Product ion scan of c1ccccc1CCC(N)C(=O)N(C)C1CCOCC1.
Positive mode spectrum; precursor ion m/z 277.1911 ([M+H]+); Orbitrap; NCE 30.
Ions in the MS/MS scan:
major (> 30 %): 91.054 [C7H7+],116.107 [C6H14NO+],117.070 [C9H9+],134.096 [C9H12N+]. minor (≤ 5 %): 85.065 [C5H9O+].
